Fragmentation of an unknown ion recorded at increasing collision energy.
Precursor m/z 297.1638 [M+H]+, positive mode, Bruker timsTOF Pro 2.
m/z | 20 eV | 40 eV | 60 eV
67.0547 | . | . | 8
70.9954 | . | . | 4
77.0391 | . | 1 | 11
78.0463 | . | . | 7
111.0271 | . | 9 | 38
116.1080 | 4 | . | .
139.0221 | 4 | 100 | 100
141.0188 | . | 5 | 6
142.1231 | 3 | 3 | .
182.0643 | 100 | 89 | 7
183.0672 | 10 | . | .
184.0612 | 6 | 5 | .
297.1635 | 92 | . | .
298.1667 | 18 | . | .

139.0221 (C7H7OS+) becomes the base peak at high energy, while 182.0643 (C9H12NOS+) holds that role at low energy.
Elemental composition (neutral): C15H24N2O2S. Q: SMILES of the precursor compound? COC1CCN(CCNC(=O)c2cc(C)sc2C)CC1.
